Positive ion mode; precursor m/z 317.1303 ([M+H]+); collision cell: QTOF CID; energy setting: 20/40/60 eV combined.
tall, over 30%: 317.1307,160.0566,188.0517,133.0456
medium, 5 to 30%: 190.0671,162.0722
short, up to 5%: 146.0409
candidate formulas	C9H19ClF2N6O2 (+1.3 ppm), C17H17FN2O3 (+2.2 ppm), C25H16 (-6.9 ppm), C12H23F3N2S2 (-7.8 ppm); 53 CHNOPSFCl formulas within 10 ppm
formula	C17H17FN2O3
fragments	190.0671 C11H9FNO+, 188.0517 C11H7FNO+, 162.0722 C10H9FN+, 160.0566 C10H7FN+
smiles	Cc1nc2cc(F)ccc2cc1C(=O)N1CCCC(C(=O)O)C1
